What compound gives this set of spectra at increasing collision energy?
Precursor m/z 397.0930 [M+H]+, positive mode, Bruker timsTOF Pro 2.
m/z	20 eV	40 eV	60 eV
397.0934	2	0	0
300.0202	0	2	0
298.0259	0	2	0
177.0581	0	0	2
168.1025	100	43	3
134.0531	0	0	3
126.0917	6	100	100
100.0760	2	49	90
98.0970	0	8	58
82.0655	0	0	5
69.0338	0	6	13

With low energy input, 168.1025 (C9H14NO2+) is the prominent product ion; with high energy input, 126.0917 (C7H12NO+) is.
State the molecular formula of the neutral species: C18H22BrFN2O2. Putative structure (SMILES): CC(CC(=O)N1CCc2c(Br)ccc(F)c2C1)N1CCCCC1=O.
